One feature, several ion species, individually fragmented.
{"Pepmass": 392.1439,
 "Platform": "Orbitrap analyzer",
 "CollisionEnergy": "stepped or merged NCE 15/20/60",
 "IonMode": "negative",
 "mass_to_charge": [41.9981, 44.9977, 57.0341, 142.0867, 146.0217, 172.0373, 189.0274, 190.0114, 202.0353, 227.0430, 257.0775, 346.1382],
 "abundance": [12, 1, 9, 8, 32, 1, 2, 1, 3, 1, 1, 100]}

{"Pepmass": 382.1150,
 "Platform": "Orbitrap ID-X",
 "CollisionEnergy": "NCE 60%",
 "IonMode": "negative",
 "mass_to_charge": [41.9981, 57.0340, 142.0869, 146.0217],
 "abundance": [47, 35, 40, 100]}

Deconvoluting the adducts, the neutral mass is 347.1457 from 392.1439 as [M+HCOO]-; 347.1456 from 382.1150 as [M+Cl]-.
{"formula": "C15H20F3N3O3", "fragments": "from the [M+Cl]- precursor, 146.0217 C6H3F3N-; 142.0869 C7H12NO2-; 57.0340 C3H5O-; 41.9981 CNO-", "smiles": "CC1COCC(CO)(CNC(=O)c2ccnc(C(F)(F)F)c2)N1C"}
